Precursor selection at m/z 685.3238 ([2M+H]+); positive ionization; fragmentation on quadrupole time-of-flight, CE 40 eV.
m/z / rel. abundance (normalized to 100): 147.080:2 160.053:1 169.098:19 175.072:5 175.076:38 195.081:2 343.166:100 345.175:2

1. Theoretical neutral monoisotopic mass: 342.1580
2. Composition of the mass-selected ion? C38H45N4O8+
3. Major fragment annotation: 343.166 C19H23N2O4+, 175.076 C11H11O2+, 169.098 C8H13N2O2+
4. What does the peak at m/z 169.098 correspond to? C8H13N2O2+
5. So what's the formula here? C19H22N2O4
6. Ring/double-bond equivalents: 10
7. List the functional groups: amide; methoxy; benzene ring
8. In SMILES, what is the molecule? COCc1cc(C2CN(C(=O)C3CC3c3ccccc3OC)C2)no1
